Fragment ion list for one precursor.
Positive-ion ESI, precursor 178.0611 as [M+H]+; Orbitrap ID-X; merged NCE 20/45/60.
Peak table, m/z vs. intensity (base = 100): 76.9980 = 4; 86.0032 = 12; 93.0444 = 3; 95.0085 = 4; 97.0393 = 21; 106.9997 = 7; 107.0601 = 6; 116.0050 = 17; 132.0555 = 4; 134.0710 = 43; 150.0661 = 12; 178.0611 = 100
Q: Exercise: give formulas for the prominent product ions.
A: 150.0661 C7H8N3O+; 134.0710 C7H8N3+; 132.0555 C7H6N3+
Q: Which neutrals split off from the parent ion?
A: CO (carbon monoxide) to 150.0661, CO2 (carbon dioxide) to 134.0710, CH2O2 (formic acid (or H2O + CO)) to 132.0555
Q: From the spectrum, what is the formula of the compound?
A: C8H7N3O2
Q: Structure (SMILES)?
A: Cc1nc2ncccn2c1C(=O)O
